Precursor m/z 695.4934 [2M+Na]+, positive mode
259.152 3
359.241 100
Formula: C18H32N4O2
Precursor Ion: C36H64N8NaO4+
Fragments: 359.241 C18H32N4NaO2+
Groups: amide, alcohol, tertiary amine, imidazole
Smiles: Cn1ccnc1CN1CCCN(C(=O)CC(O)CC(C)(C)C)CC1
Name: 3-hydroxy-5,5-dimethyl-1-{4-[(1-methyl-1H-imidazol-2-yl)methyl]-1,4-diazepan-1-yl}hexan-1-one
Instrument: Bruker timsTOF Pro 2
Collision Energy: stepped 20/40/60 eV
Ccs: 258.7
